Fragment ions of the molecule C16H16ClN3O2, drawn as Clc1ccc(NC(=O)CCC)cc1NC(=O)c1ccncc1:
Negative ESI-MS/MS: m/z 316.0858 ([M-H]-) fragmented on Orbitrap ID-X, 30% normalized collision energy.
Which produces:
237.0431 5 C11H10ClN2O2-
280.1090 13 C16H14N3O2-
316.0858 100 C16H15ClN3O2-
